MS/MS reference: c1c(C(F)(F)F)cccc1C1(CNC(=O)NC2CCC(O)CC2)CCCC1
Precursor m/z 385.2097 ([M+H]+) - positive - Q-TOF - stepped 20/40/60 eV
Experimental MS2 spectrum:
79.055   7 / 81.071   22 "C6H9+" / 91.055   7 / 96.082   6 "C6H10N+" / 98.097   22 "C6H12N+" / 136.056   8 / 159.043   21 / 159.117   4 "C12H15+" / 165.052   4 "C10H7F2+" / 185.058   8 "C10H8F3+" / 204.119   5 "C13H15FN+" / 207.098   4 "C13H13F2+" / 247.125   6 "C14H16FN2O+" / 250.104   5 "C14H14F2NO+" / 325.192   17 "C20H25N2O2+" / 385.211   100 "C20H28F3N2O2+"
Collision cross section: 190.4
